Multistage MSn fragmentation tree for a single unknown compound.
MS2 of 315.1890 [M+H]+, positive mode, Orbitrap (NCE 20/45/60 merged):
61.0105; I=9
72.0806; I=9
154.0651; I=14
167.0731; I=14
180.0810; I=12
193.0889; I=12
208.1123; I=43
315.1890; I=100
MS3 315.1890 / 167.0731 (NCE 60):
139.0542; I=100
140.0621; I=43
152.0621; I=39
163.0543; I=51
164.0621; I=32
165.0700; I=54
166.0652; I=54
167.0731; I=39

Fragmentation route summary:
C19H27N2S+, minus C7H18NS gives C12H9N+
formula	C19H26N2S
class	Indoloquinolines
smiles	C12Cc3c[nH]c4cccc(c34)C1CC(CSC)CN2CCC
name	pergolide
